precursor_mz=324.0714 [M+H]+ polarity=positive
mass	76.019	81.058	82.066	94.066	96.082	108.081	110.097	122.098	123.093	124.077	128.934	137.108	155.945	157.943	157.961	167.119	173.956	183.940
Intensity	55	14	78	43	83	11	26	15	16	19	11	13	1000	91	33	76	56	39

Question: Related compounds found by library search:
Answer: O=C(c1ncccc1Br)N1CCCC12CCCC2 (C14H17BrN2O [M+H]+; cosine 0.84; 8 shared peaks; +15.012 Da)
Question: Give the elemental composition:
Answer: C14H18BrN3O
Question: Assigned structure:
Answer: CN1CC2CCCN(C(=O)c3ncccc3Br)C2C1
Question: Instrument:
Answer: Bruker timsTOF Pro 2
Question: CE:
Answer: 60 eV
Question: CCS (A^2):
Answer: 161.0
